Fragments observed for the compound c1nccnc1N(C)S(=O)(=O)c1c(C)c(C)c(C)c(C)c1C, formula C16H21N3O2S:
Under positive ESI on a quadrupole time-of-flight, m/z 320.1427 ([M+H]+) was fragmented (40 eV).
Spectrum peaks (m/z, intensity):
strong (>30%): 80.037 [C4H4N2+] 109.064 133.102 [C10H13+] 147.117 [C11H15+]
medium (5-30%): 105.070 108.056 [C5H6N3+] 119.086 148.125 [C11H16+] 149.097 226.134
weak (<5%): 91.054 117.070
